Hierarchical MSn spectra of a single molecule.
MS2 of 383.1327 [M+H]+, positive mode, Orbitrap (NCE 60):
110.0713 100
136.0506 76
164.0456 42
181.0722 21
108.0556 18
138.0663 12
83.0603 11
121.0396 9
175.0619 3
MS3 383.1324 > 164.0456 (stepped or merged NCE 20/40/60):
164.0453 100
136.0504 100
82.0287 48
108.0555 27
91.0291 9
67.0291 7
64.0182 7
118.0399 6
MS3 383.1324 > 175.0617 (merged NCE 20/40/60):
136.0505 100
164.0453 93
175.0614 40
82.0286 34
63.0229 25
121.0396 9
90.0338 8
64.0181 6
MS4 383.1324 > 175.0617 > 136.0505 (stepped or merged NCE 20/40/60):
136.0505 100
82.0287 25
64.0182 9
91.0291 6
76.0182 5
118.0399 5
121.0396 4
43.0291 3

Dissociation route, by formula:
C15H15N10O3+ -(C8H9N7O)-> C7H6N3O2+
C15H15N10O3+ -(C7H8N6O2)-> C8H7N4O+ -(C2HN)-> C6H6N3O+
Suggest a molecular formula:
C15H14N10O3
Give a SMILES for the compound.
n1(C)ccnc1C1(CNC(=O)c2ccc(-c3nn[nH]n3)cn2)NC(=O)NC1=O
